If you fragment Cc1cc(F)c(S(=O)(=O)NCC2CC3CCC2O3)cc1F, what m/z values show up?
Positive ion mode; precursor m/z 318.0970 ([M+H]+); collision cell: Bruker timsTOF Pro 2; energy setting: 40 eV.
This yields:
{"peak_list": [[190.9968, 100], [127.0361, 95, "C7H5F2+"], [91.0556, 70], [93.0705, 55], [77.0382, 38, "C6H5+"], [143.0323, 26], [108.0818, 23], [155.0431, 22], [81.0701, 18, "C6H9+"], [79.0548, 14, "C6H7+"], [77.0409, 12], [107.0275, 8]]}
Collision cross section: 164.2
